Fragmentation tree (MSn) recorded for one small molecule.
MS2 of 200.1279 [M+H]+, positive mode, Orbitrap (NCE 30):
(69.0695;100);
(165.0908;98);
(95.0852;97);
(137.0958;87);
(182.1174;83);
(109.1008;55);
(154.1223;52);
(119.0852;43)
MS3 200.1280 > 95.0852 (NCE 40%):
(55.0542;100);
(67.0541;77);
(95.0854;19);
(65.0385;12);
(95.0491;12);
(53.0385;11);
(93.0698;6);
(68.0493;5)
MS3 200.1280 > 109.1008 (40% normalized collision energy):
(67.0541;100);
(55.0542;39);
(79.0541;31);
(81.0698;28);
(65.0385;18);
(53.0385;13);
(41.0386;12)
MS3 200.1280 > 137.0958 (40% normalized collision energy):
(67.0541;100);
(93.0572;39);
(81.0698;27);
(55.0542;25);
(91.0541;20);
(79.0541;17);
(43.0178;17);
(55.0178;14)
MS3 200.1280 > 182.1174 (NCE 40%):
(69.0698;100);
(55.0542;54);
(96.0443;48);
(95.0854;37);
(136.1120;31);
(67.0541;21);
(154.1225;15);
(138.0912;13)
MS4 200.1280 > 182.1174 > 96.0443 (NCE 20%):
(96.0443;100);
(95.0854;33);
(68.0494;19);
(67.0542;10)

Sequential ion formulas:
C10H18NO3+ -(C3H7NO3)-> C7H11+
C10H18NO3+ -(C2H5NO3)-> C8H13+
C10H18NO3+ -(CH5NO2)-> C9H13O+
C10H18NO3+ -(H2O)-> C10H16NO2+ -(C5H10O)-> C5H6NO+
MolecularFormula:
C10H17NO3
Structure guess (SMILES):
CC(C)CC1CC(C(=O)O)CC(=O)N1
